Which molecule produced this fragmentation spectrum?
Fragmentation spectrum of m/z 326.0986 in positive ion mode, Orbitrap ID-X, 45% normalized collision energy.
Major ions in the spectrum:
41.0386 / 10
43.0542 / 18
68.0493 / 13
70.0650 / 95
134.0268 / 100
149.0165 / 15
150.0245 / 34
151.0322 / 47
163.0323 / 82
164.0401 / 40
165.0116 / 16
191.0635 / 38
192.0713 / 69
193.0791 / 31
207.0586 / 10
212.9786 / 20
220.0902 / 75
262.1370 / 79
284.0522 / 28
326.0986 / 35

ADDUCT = [M+H]+
FORMULA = C14H19N3O2S2
SMILES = c1(-c2ccnn2CCC)csc(S(=O)(=O)N2CCCC2)c1
NAME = 1-PROPYL-5-[5-(PYRROLIDINE-1-SULFONYL)THIOPHEN-3-YL]-1H-PYRAZOLE
